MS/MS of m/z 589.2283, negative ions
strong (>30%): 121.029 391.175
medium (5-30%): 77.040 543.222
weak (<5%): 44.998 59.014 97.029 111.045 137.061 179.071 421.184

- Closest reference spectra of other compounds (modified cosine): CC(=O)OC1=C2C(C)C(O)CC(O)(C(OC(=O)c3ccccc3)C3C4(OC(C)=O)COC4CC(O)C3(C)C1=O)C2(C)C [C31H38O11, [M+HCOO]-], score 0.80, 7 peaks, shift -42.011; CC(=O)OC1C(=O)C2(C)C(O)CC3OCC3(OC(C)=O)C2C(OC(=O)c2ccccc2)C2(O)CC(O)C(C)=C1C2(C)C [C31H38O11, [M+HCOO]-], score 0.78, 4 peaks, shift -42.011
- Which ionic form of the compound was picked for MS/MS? [M+HCOO]-
- Molecular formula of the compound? C29H36O10
- Formula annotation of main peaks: 543.222 C29H35O10-; 391.175 C21H27O7-; 121.029 C7H5O2-
- Neutral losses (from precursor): CH2O2 (formic acid from the adduct) to 543.222
- What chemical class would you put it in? Diterpenoids
- Functional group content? ester, ketone, alcohol, benzene ring
- Structure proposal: CC(=O)OC12COC1CC(O)C1(C)C(=O)C(O)C3=C(C)C(O)CC(O)(C(OC(=O)c4ccccc4)C21)C3(C)C
- Name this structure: 10-Deacetylbaccatin III
- Instrument: Orbitrap ID-X, MSn scans merged into one pseudo-MS2
- Collision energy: merged NCE 15/20/40/60
